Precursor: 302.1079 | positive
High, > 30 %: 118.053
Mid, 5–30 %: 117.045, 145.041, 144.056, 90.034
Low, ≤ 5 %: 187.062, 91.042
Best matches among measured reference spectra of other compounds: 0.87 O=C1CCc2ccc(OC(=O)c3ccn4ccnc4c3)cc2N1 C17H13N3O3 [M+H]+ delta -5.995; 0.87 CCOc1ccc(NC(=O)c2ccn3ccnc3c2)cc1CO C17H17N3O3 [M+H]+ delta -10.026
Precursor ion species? [M+H]+
Give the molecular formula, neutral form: C14H15N5OS
Product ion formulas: 145.041 C8H5N2O+; 118.053 C7H6N2+; 117.045 C7H5N2+
Which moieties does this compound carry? amide; benzene ring; imidazole
Which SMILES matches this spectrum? CC(C)(C)c1nsc(NC(=O)c2ccc3[nH]cnc3c2)n1
Instrument: Bruker timsTOF Pro 2
Collision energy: 60 eV
